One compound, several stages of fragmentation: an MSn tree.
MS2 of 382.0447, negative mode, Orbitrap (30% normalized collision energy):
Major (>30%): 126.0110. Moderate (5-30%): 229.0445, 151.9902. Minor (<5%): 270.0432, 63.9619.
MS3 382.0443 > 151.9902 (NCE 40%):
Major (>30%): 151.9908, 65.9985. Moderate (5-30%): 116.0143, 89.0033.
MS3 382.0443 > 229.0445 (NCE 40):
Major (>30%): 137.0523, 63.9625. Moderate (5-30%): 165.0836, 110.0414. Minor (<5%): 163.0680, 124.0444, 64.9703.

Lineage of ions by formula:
C16H14ClFN3O3S- -(C9H11FN2O2S)-> C7H3ClNO-
Ion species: [M-H]-. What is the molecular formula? C16H15ClFN3O3S. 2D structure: C(=O)(Cc1ccc(Cl)cn1)Nc1cc(N2CCCS2(=O)=O)ccc1F.
